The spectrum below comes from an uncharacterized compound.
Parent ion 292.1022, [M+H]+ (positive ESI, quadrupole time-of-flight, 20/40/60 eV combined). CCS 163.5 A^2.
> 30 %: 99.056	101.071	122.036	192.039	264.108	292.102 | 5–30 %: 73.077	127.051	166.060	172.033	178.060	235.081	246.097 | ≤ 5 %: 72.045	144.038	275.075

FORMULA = C10H12F3N5O2
SMILES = O=C1CN(C(=O)Nc2ccn(CC(F)(F)F)n2)CCN1
